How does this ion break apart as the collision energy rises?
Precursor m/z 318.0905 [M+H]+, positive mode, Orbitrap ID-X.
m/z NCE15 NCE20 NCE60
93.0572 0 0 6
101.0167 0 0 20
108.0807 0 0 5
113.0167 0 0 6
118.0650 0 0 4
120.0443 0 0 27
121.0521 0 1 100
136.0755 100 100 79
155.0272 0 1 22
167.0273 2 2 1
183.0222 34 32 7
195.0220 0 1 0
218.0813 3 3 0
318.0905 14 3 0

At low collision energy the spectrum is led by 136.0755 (C8H10NO+); at high energy, 121.0521 (C7H7NO+) takes over.
Suggest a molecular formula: C15H15N3O3S. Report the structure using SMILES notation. COc1ccccc1N1CC(C(=O)Nc2nccs2)CC1=O.
